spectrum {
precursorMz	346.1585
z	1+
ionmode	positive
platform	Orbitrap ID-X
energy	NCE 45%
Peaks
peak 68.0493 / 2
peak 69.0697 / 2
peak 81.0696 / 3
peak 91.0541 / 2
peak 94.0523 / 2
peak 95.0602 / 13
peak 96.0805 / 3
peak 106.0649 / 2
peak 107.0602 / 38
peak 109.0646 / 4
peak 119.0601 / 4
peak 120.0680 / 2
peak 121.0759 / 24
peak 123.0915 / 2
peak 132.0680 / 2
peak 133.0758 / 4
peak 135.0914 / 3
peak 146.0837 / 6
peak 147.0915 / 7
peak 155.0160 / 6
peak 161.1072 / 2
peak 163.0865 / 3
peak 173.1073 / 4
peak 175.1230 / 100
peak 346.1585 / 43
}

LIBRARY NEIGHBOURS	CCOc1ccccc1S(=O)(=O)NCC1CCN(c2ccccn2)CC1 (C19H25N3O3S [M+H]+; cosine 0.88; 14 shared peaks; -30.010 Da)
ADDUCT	[M+H]+
FORMULA	C18H23N3O2S
PRECURSOR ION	C18H24N3O2S+
FRAGMENTS	175.1230 C11H15N2+, 147.0915 C9H11N2+, 121.0759 C7H9N2+, 107.0602 C6H7N2+, 95.0602 C5H7N2+
SMILES	Cc1cccc(S(=O)(=O)NCC2CCN(c3ccccn3)CC2)c1
